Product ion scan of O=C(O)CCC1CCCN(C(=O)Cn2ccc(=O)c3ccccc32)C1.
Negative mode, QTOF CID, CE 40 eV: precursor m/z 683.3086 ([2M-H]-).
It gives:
(341.1500 : 100) C19H21N2O4-
(184.0406 : 15) C11H6NO2-
(156.1030 : 2) C8H14NO2-
